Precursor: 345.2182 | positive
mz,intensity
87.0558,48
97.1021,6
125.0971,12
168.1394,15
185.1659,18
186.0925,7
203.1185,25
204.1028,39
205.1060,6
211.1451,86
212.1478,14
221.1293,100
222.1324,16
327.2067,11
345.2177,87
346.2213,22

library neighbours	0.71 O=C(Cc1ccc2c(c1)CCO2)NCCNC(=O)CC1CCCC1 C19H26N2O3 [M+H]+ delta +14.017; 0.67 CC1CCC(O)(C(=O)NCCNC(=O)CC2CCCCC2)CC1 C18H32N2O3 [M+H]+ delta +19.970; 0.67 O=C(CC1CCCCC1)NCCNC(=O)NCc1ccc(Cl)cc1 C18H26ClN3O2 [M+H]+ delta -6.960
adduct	[M+H]+
formula	C20H28N2O3
fragments	221.1293 C12H17N2O2+, 211.1451 C11H19N2O2+, 87.0558 C3H7N2O+
rdbe	8
smiles	O=C(CC1CCCCC1)NCCNC(=O)C1(O)Cc2ccccc2C1
instrument	Bruker timsTOF Pro 2
collision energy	20 eV
ccs	195.1
